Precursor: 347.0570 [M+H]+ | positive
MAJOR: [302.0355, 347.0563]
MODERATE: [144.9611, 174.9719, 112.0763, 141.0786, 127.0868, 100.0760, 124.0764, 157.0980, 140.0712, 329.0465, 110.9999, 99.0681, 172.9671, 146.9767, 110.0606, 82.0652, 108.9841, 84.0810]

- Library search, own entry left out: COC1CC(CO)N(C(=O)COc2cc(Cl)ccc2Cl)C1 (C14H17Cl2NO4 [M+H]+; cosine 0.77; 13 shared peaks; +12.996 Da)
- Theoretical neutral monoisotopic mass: 346.0487
- Formula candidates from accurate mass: C12H14F4O5S (-0.2 ppm), C14H16Cl2N2O4 (+2.9 ppm), C9H14F3N4O3PS (+6.0 ppm), C15H14ClF3N2S (-6.1 ppm), C8H10F4N6O3S (+7.5 ppm); 124 CHNOPSFCl formulas within 10 ppm
- What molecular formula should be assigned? C14H16Cl2N2O4
- SMILES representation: NC(=O)C1(O)CCCN(C(=O)COc2ccc(Cl)c(Cl)c2)C1
- Which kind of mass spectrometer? Bruker timsTOF Pro 2
- Collision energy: 20/40/60 eV combined
